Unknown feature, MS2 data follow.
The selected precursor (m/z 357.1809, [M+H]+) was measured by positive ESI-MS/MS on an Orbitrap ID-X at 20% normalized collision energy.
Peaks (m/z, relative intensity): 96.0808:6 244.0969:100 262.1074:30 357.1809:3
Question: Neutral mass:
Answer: 356.1736
Question: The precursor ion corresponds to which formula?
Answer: C20H25N2O4+
Question: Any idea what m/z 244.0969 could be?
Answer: C14H14NO3+
Question: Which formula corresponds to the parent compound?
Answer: C20H24N2O4
Question: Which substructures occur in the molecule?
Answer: amide; imide; benzene ring
Question: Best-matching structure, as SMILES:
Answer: O=C1CCCCCN1C(=O)c1cccc(C(=O)N2CCCCCC2=O)c1
